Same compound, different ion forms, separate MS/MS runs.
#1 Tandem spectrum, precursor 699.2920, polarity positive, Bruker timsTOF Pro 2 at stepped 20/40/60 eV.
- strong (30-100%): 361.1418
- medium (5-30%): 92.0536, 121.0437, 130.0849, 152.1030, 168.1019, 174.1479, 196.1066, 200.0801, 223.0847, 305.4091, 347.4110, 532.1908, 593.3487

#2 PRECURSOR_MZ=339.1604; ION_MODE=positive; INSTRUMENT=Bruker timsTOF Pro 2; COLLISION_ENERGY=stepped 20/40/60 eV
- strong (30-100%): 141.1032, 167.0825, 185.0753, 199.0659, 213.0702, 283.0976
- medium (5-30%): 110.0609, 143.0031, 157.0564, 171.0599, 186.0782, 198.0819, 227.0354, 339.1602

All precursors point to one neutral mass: 338.1514 from 699.2920 as [2M+Na]+; 338.1531 from 339.1604 as [M+H]+.
Question: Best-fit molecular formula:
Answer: C14H22N6O2S
Question: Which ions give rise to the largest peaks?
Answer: from the [M+H]+ precursor, 213.0702 C9H13N2O2S+, 199.0659 C7H11N4OS+, 185.0753 C8H13N2OS+, 167.0825 C8H11N2O2+, 141.1032 C7H13N2O+
Question: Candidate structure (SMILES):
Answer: CC(C)Cn1nnnc1SCC(=O)Nc1cc(C(C)(C)C)no1
Question: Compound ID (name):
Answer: N-(3-tert-butyl-1,2-oxazol-5-yl)-2-{[1-(2-methylpropyl)-1H-1,2,3,4-tetrazol-5-yl]sulfanyl}acetamide
